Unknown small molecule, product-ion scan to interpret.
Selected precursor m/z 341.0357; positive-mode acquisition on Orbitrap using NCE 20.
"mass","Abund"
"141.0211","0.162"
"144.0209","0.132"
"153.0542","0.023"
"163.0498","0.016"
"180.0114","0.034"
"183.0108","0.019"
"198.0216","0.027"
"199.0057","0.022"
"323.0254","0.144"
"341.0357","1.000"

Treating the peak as [M+H]+ leaves a neutral of 341.0357 - 1.0073 = 340.0284 Da.
Of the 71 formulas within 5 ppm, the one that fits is C14H13ClN2O4S (-0.1 ppm, RDBE 9).
Assigned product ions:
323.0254 C14H12ClN2O3S+, loss of water (H2O)
180.0114 C8H6NO2S+, loss of C6H8ClNO2
141.0211 C6H6ClN2+, loss of C8H8O4S
Putative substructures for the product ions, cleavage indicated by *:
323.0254 *C(=O)c1ccc(S(=O)(=O)NCc2cc(Cl)ccn2)cc1C
180.0114 *CNS(=O)(=O)c1ccc(*)c(C)c1
141.0211 *NCc1cc(Cl)ccn1
Everything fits Cc1cc(S(=O)(=O)NCc2cc(Cl)ccn2)ccc1C(=O)O, a C14H13ClN2O4S molecule.
